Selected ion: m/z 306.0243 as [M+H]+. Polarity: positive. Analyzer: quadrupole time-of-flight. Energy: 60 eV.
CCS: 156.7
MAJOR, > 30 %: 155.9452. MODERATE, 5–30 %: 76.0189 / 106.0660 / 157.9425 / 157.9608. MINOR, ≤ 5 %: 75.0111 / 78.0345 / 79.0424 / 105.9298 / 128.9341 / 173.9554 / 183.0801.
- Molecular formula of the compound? C13H12BrN3O
- Output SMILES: CCc1cccnc1NC(=O)c1ncccc1Br
